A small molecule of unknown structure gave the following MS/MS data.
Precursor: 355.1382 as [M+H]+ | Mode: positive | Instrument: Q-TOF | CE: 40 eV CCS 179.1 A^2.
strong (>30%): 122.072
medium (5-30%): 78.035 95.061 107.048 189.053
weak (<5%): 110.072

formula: C16H17F3N4O2
smiles: C(=O)(Cc1cccc(OCC(F)(F)F)c1)NC1(c2nnc[nH]2)CCC1
